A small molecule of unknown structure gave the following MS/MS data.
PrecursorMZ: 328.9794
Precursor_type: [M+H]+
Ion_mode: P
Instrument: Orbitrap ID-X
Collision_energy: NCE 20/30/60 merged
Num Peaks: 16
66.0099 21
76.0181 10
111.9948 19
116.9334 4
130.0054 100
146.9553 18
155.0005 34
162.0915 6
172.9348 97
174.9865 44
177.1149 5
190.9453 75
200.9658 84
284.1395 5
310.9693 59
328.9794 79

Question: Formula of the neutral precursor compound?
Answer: C11H10BrClN4O
Question: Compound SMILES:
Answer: CCn1ncc(Br)c1C(=O)Nc1ccc(Cl)cn1
